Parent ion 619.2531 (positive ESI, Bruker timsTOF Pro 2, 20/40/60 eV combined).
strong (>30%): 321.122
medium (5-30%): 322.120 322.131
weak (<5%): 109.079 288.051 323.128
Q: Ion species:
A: [2M+Na]+
Q: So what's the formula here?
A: C17H18N2O3
Q: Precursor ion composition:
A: C34H36N4NaO6+
Q: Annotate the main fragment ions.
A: 321.122 C17H18N2NaO3+
Q: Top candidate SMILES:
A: O=C(Nc1ccc(Oc2ccccc2)nc1)C1CCCOC1
